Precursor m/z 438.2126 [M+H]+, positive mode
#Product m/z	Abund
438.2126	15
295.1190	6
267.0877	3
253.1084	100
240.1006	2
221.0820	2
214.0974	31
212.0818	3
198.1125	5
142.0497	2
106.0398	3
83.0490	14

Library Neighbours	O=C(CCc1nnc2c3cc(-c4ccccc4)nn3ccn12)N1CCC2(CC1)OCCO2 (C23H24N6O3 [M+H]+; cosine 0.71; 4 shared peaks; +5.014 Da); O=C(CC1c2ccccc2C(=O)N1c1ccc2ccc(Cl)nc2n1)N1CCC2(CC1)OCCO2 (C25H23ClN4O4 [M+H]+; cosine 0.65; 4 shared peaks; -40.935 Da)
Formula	C23H27N5O4
Fragments	295.1190 C16H15N4O2+; 253.1084 C14H13N4O+; 83.0490 C5H7O+
Class	Organoheterocyclic compounds / Azoles
Name	1-{1,4-DIOXA-8-AZASPIRO[4.5]DECAN-8-YL}-3-{[2-(4-METHOXYPHENYL)IMIDAZO[1,2-A]PYRAZIN-3-YL]AMINO}PROPAN-1-ONE
Smiles	C(=O)(CCNc1c(-c2ccc(OC)cc2)nc2cnccn12)N1CCC2(CC1)OCCO2
Instrument	Orbitrap ID-X
Collision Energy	NCE 45
